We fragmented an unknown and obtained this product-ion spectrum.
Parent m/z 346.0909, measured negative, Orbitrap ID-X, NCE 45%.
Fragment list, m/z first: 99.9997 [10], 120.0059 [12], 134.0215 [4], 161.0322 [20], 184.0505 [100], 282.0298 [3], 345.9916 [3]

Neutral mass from [M-H]-: 346.0909 + 1.0073 = 347.0982 Da.
Accurate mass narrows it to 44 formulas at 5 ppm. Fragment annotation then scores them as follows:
C12H17F4NO6 -2.9 ppm, 98%
C16H12F3N5O -3.5 ppm, 98%
C8H14ClF4N9 -4.3 ppm, 98%
Coverage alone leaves C16H12F3N5O and C12H17F4NO6 tied. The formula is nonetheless C16H12F3N5O (-3.5 ppm, RDBE 12).
Fragment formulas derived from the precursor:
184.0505 C10H6N3O-, loss of C6H5F3N2
161.0322 C6H4F3N2-, loss of C10H7N3O
Substructure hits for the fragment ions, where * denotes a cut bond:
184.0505 *C(=O)Nc1cccc(-c2ccn[nH]2)c1
161.0322 *c1cc(C(F)(F)F)nc(C)n1
ID: Cc1nc(C(=O)Nc2cccc(-c3ccn[nH]3)c2)cc(C(F)(F)F)n1  FORMULA: C16H12F3N5O
